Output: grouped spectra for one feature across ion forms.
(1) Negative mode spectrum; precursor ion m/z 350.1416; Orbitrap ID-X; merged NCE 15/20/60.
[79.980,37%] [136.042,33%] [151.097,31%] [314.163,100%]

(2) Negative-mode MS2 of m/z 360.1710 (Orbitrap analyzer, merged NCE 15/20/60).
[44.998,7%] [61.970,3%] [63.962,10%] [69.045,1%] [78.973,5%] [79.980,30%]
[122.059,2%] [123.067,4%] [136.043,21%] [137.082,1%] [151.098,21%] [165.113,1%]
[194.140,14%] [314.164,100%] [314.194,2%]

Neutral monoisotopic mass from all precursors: 315.1722 from 350.1416 as [M+Cl]-, 315.1728 from 360.1710 as [M+HCOO]-.
Based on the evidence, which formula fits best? C13H25N5O2S
What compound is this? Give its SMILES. CCCCS(=O)(=O)NCCNc1cc(NCC)nc(C)n1
